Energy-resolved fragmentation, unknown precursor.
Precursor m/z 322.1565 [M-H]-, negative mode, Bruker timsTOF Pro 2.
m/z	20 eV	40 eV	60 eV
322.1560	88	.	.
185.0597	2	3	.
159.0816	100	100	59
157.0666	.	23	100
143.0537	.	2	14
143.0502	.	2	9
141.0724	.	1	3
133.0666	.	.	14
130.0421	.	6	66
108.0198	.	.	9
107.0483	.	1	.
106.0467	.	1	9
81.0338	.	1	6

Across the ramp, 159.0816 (C11H11O-) is the base peak at the low end and 157.0666 (C11H9O-) at the high end.
{"formula": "C19H21N3O2", "smiles": "O=C(Nc1cnn(CC2CC2)c1)C1CC12CCOc1ccccc12"}
